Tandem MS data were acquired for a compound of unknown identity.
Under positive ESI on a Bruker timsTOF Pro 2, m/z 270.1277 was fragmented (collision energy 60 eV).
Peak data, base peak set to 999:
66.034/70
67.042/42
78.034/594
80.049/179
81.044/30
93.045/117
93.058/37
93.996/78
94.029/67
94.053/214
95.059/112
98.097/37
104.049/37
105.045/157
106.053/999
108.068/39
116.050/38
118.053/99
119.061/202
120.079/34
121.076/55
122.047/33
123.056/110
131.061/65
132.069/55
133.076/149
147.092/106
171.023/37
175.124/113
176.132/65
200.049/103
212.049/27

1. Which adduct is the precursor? [M+H]+
2. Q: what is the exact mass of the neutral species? 269.1198
3. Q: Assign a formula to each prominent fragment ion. 119.061 C7H7N2+; 106.053 C6H6N2+; 94.053 C5H6N2+; 80.049 C5H6N+; 78.034 C5H4N+
4. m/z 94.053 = C5H6N2+
5. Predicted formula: C12H19N3O2S
6. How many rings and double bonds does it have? 5
7. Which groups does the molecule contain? aniline nitrogen, sulfonamide, pyridine
8. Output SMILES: CNS(=O)(=O)c1ccc(N2CCCCCC2)nc1
